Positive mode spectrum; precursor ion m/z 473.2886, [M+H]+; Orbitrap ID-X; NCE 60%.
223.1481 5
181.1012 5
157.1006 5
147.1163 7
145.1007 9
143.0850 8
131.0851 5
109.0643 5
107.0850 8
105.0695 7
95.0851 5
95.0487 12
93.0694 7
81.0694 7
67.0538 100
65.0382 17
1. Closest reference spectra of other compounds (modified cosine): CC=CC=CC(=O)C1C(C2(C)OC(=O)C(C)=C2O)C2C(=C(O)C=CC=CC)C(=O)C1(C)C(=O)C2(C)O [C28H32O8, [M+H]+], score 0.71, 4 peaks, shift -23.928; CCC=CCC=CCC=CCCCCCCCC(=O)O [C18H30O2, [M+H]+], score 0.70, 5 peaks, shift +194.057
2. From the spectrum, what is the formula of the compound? C28H40O6
3. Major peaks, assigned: 95.0487 C6H7O+, 67.0538 C5H7+, 65.0382 C5H5+
4. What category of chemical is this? Lipids and lipid-like molecules / Steroids and steroid derivatives
5. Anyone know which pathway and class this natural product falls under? Terpenoids; Steroids
6. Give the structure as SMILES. CC1=C(CO)C(=O)OC(C(C)C2CCC3C4CC5OC56C(O)CCC(=O)C6(C)C4CCC23C)C1
7. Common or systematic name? Dihydrowithaferin A
8. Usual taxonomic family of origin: Solanaceae
